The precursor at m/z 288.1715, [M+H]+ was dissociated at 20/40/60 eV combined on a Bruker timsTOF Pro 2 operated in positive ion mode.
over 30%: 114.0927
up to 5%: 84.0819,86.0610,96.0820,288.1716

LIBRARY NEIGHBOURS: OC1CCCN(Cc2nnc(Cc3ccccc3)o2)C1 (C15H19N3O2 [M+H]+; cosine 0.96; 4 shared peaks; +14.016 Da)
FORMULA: C16H21N3O2
DIAGNOSTIC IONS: 84.0819 = tetrahydropyridinium (piperidine type)
SMILES: Cc1ccccc1Cc1noc(CN2CCCC(O)C2)n1
